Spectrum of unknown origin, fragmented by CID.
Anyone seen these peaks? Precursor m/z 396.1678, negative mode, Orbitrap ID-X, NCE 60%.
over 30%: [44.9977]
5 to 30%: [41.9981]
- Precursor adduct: [M+HCOO]-
- Assign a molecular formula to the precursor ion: C20H22N5O4-
- What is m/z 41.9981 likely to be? CNO-
- Write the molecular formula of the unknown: C19H21N5O2
- Total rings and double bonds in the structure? 12
- functional_groups: methoxy; urea; benzene ring; pyridine; imidazole
- Deduced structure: C(CNC(=O)NCc1ccc(-n2ccnc2)nc1)c1cccc(OC)c1
